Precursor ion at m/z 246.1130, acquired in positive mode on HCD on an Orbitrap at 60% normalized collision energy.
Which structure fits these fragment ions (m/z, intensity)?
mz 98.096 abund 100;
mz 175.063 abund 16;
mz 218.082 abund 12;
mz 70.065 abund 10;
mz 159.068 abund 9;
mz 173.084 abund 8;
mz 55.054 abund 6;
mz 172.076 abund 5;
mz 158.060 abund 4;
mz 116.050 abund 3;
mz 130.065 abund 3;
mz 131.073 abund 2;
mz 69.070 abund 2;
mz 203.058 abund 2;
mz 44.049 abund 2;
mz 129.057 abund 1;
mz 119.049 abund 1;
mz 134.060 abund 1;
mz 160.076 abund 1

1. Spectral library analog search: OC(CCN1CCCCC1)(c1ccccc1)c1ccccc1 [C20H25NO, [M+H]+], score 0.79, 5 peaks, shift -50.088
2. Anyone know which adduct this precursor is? [M]+
3. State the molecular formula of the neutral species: C14H16NO3+
4. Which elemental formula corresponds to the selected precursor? C14H16NO3+
